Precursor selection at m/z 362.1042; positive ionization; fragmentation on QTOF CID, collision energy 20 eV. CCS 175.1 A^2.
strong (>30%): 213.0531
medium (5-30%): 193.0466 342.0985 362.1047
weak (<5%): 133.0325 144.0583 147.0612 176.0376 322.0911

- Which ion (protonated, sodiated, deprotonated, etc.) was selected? [M+H]+
- Exact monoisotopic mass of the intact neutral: 361.0959
- Which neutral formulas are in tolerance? C9H18F2N5O6P (+1.8 ppm), C11H24NO8PS (+2.5 ppm), C16H18F3NO3S (+2.7 ppm), C12H17F2N7S2 (+4.0 ppm), C19H15N5OS (-7.8 ppm); 100 CHNOPSFCl formulas within 10 ppm
- MolecularFormula: C16H18F3NO3S
- Functional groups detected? amide, sulfone, benzene ring, trifluoromethyl
- Structural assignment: O=C(NC1CCS(=O)(=O)CC1)C1CC1c1ccccc1C(F)(F)F
